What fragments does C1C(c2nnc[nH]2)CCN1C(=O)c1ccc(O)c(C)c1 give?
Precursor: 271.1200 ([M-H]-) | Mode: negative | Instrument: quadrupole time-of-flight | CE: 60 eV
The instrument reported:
Mz: 94.041, rel: 100, assignment: C4H4N3-
Mz: 107.049, rel: 6, assignment: C7H7O-
Mz: 135.067, rel: 6, assignment: C6H7N4-
Mz: 137.083, rel: 33, assignment: C6H9N4-
CCS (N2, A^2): 169.9
